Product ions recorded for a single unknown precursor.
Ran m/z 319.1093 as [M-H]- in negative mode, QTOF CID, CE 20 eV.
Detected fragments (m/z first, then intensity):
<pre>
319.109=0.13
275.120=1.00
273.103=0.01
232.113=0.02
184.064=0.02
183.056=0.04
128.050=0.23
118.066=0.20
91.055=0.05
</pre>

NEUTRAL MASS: 320.1161
PRECURSOR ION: C19H15N2O3-
FRAGMENTS: 275.120 C18H15N2O-, 183.056 C11H7N2O-, 128.050 C9H6N-, 118.066 C8H8N-, 91.055 C7H7-
NEUTRAL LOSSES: CO2 (carbon dioxide) to 275.120
FORMULA: C19H16N2O3
RDBE: 13
GROUPS: carboxylic acid; amide; benzene ring; pyridine
SMILES: O=C(NC(Cc1ccccc1)C(=O)O)c1cccc2cccnc12
